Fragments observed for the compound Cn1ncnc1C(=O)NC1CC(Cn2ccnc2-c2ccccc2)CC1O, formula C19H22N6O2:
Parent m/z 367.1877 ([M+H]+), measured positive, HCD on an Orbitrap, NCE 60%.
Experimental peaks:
strong (>30%): 145.0763 [C9H9N2+]
medium (5-30%): 79.0542 [C6H7+] 84.0556 [C3H6N3+] 122.0602 [C7H8NO+] 284.1406 [C16H18N3O2+]
weak (<5%): 67.0542 [C5H7+] 69.0698 [C5H9+] 95.0495 [C6H7O+] 97.0648 [C6H9O+] 121.0400 128.0457
